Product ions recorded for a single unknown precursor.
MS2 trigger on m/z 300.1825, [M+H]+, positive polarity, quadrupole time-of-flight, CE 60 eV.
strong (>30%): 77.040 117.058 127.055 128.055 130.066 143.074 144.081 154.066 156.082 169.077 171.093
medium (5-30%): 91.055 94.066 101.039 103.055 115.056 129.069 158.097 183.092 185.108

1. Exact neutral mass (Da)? 299.1746
2. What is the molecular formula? C16H21N5O
3. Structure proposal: n1nn(-c2ccccc2)c2c1CN(CC(=O)NC(C)C)CC2
4. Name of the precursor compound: 2-{1-phenyl-1H,4H,5H,6H,7H-[1,2,3]triazolo[4,5-c]pyridin-5-yl}-N-(propan-2-yl)acetamide
